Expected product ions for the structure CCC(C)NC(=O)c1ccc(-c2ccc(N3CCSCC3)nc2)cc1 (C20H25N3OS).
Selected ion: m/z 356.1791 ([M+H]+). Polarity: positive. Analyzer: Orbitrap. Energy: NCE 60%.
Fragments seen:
61.0105 / 72 = C2H5S+
87.0260 / 68 = C4H7S+
196.0994 / 83 = C13H12N2+
226.0975 / 129 = C13H12N3O+
228.0352 / 54
229.0794 / 51 = C13H13N2S+
240.1131 / 532 = C14H14N3O+
282.1602 / 999 = C17H20N3O+
294.1603 / 85 = C18H20N3O+
296.1758 / 615 = C18H22N3O+
328.1476 / 143 = C18H22N3OS+
356.1787 / 69 = C20H26N3OS+
